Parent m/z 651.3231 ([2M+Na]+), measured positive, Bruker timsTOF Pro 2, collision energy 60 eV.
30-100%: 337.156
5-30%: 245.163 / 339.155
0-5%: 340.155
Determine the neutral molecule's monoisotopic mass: 314.1664. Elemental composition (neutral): C15H26N2O3S. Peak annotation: 245.163 C13H22N2NaO+. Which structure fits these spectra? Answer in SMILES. CC1(C)CN(C(=O)CCN2CCCS2(=O)=O)C2CCCC21.
